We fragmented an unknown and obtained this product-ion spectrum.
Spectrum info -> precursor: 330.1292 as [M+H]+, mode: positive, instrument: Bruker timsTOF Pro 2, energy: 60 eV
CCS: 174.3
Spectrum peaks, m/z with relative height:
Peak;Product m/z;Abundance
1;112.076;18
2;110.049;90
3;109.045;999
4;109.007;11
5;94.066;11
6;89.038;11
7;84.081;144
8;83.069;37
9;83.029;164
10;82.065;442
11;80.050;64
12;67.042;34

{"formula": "C14H20FN3O3S", "smiles": "CN(Cc1cccc(F)c1)C(=O)C1CCN(S(N)(=O)=O)CC1"}
